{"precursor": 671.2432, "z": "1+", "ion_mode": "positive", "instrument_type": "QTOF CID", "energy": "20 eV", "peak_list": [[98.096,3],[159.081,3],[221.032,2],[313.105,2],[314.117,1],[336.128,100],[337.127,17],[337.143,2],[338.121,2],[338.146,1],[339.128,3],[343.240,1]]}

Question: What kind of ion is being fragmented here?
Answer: [2M+H]+
Question: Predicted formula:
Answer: C17H21NO4S
Question: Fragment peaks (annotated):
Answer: 98.096 C6H12N+
Question: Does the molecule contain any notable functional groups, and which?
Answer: alcohol; methoxy; sulfonamide; benzene ring
Question: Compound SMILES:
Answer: COc1ccc(S(=O)(=O)NC2CCCCC2O)c2ccccc12
